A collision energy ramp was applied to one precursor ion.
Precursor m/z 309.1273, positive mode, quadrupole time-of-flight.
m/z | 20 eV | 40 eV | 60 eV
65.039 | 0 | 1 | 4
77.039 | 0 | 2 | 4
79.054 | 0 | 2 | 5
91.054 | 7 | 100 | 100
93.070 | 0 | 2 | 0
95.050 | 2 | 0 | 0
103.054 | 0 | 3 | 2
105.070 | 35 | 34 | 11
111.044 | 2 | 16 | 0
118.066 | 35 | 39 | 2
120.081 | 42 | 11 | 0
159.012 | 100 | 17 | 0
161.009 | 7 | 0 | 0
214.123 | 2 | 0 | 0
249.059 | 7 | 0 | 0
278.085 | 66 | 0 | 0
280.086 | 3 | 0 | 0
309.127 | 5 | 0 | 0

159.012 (C6H7O3S+) rules the low-energy spectrum, and 91.054 (C7H7+) rules the high-energy one.
Question: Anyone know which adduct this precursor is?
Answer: [M+H]+
Question: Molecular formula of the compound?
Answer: C15H20N2O3S
Question: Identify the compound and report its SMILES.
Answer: CNCc1ccc(CNS(=O)(=O)c2cc(C)oc2C)cc1
Question: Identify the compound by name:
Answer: 2,5-dimethyl-N-({4-[(methylamino)methyl]phenyl}methyl)furan-3-sulfonamide
